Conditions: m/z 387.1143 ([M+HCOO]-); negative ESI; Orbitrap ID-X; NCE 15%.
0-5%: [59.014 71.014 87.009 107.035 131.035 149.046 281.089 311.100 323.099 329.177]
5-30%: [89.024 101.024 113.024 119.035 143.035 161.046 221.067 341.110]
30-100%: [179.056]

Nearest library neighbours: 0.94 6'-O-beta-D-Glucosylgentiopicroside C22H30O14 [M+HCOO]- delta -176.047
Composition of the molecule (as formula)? C12H22O11
Name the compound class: Organic oxygen compounds > Organooxygen compounds
Substructure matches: alcohol; glycoside
Report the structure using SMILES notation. OCC1OC(OCC2OC(O)C(O)C(O)C2O)C(O)C(O)C1O
Compound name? melibiose
Organisms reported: Escherichia coli, Homo sapiens, Gentiana lutea, Acanthophyllum gypsophiloides and others
